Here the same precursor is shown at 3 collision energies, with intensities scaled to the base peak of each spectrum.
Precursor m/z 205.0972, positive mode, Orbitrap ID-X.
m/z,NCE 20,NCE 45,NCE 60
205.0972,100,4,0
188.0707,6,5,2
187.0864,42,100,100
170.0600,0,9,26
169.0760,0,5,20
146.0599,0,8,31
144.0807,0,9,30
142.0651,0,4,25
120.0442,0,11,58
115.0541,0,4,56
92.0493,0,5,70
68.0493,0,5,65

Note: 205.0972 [C11H13N2O2+] is the top peak at low CE, replaced by 187.0864 [C11H11N2O+] once the energy is high.
adduct: [M+H]+
fragments: 187.0864 C11H11N2O+, 170.0600 C11H8NO+, 169.0760 C11H9N2+, 142.0651 C10H8N+
formula: C11H12N2O2
smiles: OCCCc1nc(O)c2ccccc2n1
name: Pegamine
